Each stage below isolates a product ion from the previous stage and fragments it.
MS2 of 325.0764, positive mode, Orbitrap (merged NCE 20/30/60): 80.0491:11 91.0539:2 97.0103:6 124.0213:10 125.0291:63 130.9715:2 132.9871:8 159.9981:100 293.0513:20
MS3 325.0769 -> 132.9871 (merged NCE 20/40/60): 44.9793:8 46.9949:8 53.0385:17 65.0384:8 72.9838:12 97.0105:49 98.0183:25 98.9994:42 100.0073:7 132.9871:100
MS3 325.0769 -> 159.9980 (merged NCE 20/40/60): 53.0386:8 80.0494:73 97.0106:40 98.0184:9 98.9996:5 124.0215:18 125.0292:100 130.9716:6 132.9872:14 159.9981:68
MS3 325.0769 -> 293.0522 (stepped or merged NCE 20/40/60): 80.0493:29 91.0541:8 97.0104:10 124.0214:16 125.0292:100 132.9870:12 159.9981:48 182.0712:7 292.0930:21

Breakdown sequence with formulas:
C15H18ClN2O2S+ -(C10H12N2O2)-> C5H6ClS+
C15H18ClN2O2S+ -(C9H11NO2)-> C6H7ClNS+
C15H18ClN2O2S+ -(CH4O)-> C14H14ClN2OS+
adduct	[M+H]+
formula	C15H17ClN2O2S
smiles	COC(CNC(=O)Nc1ccccc1C)c1ccc(Cl)s1
